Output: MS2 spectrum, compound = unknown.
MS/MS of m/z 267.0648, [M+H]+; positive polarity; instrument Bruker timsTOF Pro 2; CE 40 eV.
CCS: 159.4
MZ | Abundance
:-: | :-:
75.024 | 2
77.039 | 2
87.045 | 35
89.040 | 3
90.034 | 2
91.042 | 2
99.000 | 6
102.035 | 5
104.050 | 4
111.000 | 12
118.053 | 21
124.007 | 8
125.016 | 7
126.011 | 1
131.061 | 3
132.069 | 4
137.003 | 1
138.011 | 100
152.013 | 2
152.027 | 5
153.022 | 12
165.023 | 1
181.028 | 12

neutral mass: 266.0571
precursor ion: C11H12ClN4O2+
formula: C11H11ClN4O2
rdbe: 8
name: methyl 3-[5-(4-chlorophenyl)-2H-1,2,3,4-tetrazol-2-yl]propanoate
smiles: COC(=O)CCn1nnc(-c2ccc(Cl)cc2)n1
